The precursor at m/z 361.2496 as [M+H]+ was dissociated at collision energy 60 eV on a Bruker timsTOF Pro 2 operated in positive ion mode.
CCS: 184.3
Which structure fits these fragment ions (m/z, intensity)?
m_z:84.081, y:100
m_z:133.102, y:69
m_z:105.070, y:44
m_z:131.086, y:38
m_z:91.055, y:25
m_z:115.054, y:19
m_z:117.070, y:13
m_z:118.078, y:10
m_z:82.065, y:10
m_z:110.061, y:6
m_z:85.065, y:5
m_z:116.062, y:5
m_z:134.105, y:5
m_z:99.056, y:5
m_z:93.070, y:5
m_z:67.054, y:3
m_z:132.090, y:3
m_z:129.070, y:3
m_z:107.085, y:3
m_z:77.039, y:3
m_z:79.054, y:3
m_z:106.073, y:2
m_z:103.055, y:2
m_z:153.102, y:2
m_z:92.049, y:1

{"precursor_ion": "C21H33N2O3+", "fragments": "133.102 C10H13+; 131.086 C10H11+; 118.078 C9H10+; 117.070 C9H9+; 115.054 C9H7+; 105.070 C8H9+; 91.055 C7H7+; 84.081 C5H10N+", "formula": "C21H32N2O3", "smiles": "Cc1cccc(C)c1CCNC(=O)N1CCC(OCC2CCCO2)CC1"}
